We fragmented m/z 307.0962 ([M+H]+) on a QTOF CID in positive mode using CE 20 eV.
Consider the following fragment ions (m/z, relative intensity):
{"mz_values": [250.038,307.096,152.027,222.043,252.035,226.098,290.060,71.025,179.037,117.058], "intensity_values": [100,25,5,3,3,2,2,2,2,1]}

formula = C14H15ClN4O2
smiles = c1nc(=O)n(CC(=O)NC2CC2)n1-c1ccc(Cl)cc1C
